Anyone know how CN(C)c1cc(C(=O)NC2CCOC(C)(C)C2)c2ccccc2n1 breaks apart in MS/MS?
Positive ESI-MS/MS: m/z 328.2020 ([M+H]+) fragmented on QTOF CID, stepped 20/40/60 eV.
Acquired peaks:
dominant: 328.203 [C19H26N3O2+],216.114 [C12H14N3O+] | intermediate: 254.129 [C15H16N3O+],242.129 [C14H16N3O+],201.093,173.071 [C10H9N2O+],172.100 [C11H12N2+],172.063 [C10H8N2O+],128.050 [C9H6N+] | minor: 214.134 [C13H16N3+],214.098 [C12H12N3O+],200.083 [C11H10N3O+],173.107 [C11H13N2+],171.092 [C11H11N2+],157.076 [C10H9N2+],130.065 [C9H8N+]
Ion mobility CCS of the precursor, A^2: 190.3
